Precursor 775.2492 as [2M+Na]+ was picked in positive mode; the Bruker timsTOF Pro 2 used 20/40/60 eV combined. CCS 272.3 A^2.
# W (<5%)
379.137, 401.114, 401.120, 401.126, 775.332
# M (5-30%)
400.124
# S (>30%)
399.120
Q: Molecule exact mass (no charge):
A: 376.1302
Q: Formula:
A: C18H21ClN4O3
